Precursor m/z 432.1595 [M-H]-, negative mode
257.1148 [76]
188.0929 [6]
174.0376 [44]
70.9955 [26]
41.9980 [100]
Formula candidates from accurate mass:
C23H24N5O2P (0.0 ppm), C11H25F2N9O5S (+0.1 ppm), C21H27N3O5S (-0.8 ppm), C20H33FNO2PS2 (-1.5 ppm), C22H23N7OS (-3.9 ppm); 82 CHNOPSFCl formulas within 5 ppm
Neutral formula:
C22H23N7OS
Peak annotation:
257.1148 C12H13N6O-; 188.0929 C9H10N5-; 174.0376 C10H8NS-; 41.9980 CNO-
Loss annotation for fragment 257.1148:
C10H9NS
In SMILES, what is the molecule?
Cc1cc(C)n(-c2cc(NCCNC(=O)c3sc(-c4ccccc4)nc3C)ncn2)n1
Instrument:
Orbitrap ID-X
Which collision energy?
NCE 30
